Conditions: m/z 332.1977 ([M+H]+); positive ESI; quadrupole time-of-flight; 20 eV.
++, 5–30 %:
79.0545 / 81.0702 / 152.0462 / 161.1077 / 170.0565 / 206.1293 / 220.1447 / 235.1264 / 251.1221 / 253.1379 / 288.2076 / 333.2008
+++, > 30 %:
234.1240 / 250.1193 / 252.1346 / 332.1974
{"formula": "C18H25N3O3", "name": "[1,1'-bi(cyclopropane)]-1-yl 1-[(cyclohexylcarbamoyl)methyl]-1H-pyrazole-4-carboxylate", "smiles": "O=C(Cn1cc(C(=O)OC2(C3CC3)CC2)cn1)NC1CCCCC1"}
